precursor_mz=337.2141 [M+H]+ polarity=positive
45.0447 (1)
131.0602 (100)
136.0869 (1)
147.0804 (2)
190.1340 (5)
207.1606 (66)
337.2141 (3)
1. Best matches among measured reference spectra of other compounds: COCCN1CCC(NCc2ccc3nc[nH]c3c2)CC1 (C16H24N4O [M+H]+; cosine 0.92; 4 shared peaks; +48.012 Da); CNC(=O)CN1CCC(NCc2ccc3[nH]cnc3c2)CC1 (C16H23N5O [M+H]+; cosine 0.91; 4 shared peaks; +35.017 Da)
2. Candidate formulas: C19H24N6 (+1.7 ppm), C15H29FN2O5 (+2.3 ppm), C18H34ClFS (+4.3 ppm); 13 CHNOPSFCl formulas within 5 ppm
3. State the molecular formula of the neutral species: C19H24N6
4. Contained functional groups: secondary amine; benzene ring; piperidine; imidazole; pyrimidine
5. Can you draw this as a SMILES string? CCc1cc(N2CCC(NCc3ccc4nc[nH]c4c3)CC2)ncn1
6. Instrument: Orbitrap ID-X
7. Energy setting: 30% (normalized)
